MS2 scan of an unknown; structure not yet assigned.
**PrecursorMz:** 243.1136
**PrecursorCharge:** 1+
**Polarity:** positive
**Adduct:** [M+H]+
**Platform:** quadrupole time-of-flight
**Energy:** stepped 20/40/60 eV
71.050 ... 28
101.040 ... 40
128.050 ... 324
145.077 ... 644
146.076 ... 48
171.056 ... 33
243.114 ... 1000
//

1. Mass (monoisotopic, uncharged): 242.1055
2. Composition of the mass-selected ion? C14H15N2O2+
3. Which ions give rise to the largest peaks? 171.056 C10H7N2O+, 145.077 C9H9N2+, 128.050 C9H6N+
4. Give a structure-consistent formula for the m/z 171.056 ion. C10H7N2O+
5. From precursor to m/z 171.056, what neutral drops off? C4H8O
6. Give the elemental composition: C14H14N2O2
7. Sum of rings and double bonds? 9
8. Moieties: amide; benzene ring; pyridine
9. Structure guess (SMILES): O=C(Nc1ccc2ccccc2n1)C1CCCO1
